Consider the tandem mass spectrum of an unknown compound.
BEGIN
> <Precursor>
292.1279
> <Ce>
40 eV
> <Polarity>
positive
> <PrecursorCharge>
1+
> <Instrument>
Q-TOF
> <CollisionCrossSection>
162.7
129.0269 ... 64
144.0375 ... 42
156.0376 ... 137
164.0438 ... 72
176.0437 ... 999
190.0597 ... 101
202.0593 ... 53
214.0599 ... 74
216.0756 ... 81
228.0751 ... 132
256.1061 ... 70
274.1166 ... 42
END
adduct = [M+H]+
precursor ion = C12H17F3N3O2+
formula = C12H16F3N3O2
groups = alcohol; pyrrolidine; pyrimidine; trifluoromethyl
smiles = OCC(CO)C1CCN(c2nccc(C(F)(F)F)n2)C1
